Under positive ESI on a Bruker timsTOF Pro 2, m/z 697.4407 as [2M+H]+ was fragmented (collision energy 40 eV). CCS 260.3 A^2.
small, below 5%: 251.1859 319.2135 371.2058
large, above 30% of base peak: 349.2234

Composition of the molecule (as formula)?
C18H28N4O3
Write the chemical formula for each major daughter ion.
349.2234 C18H29N4O3+, 319.2135 C17H27N4O2+
Which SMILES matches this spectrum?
CC(C)N(C)c1cnn(C2CCCN(C(=O)C3(C)COC3)C2)c(=O)c1
